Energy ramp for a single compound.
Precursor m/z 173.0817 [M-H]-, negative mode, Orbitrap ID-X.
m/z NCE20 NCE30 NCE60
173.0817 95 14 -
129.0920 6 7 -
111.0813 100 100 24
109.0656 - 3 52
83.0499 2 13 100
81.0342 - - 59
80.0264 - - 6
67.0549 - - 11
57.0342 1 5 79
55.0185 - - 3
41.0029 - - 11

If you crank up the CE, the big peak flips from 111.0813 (C7H11O-) to 83.0499 (C5H7O-).
{"fragments": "111.0813 C7H11O-; 109.0656 C7H9O-; 83.0499 C5H7O-; 81.0342 C5H5O-; 67.0549 C5H7-; 57.0342 C3H5O-; 41.0029 C2HO-", "formula": "C8H14O4", "smiles": "O=C(O)CCCCCCC(=O)O", "name": "Octanedioic acid"}
